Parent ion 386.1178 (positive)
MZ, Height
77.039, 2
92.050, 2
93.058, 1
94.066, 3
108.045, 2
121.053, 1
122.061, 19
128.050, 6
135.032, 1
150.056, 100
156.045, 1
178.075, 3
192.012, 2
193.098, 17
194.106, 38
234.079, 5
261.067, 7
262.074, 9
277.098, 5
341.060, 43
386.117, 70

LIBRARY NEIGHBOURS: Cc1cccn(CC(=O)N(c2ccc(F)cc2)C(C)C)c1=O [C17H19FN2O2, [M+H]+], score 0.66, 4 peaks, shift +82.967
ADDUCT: [M+H]+
CANDIDATE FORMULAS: C9H23ClF3N7S2 (+2.1 ppm), C19H19N3O4S (+2.3 ppm), C11H21ClF5N5S (-5.5 ppm), C15H21FN5O2PS (-8.4 ppm); 133 CHNOPSFCl formulas within 10 ppm
FORMULA: C19H19N3O4S
SMILES: COc1ccc(C(=O)N(C)C)cc1NS(=O)(=O)c1cccc2cccnc12
INSTRUMENT: Bruker timsTOF Pro 2
COLLISION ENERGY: 20/40/60 eV combined
CCS: 179.6
